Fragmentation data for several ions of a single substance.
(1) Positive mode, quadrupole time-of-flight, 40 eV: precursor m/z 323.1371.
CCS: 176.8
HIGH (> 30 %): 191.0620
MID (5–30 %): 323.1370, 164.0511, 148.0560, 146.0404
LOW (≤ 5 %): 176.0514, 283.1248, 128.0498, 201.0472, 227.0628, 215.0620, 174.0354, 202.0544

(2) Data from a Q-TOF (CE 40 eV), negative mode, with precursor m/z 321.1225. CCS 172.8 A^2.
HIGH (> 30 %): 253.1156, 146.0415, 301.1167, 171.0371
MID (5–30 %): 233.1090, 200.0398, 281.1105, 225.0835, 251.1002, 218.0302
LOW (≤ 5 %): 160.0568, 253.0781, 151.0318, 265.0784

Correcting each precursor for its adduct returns 322.1298 from 323.1371 as [M+H]+; 322.1298 from 321.1225 as [M-H]-.
formula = C17H17F3N2O
fragments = from the [M-H]- precursor, 301.1167 C17H15F2N2O-, 281.1105 C17H14FN2O-, 225.0835 C14H10FN2-, 200.0398 C11H5FN2O-, 146.0415 C9H5FN-
name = N-[1-(difluoromethyl)cyclohexyl]-8-fluoroquinoline-3-carboxamide
smiles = O=C(NC1(C(F)F)CCCCC1)c1cnc2c(F)cccc2c1
